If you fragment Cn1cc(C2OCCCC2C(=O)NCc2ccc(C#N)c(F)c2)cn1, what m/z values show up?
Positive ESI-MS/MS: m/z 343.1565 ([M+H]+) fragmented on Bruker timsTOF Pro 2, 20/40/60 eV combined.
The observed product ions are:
High at m/z 343.1577 [C18H20FN4O2+].
Mid at m/z 95.0610 / 107.0296 [C7H4F+] / 121.0766 [C7H9N2+] / 134.0406 [C8H5FN+] / 167.1185.
Low at m/z 149.1077 [C9H13N2+] / 243.1046 [C13H12FN4+].
CCS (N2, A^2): 172.4
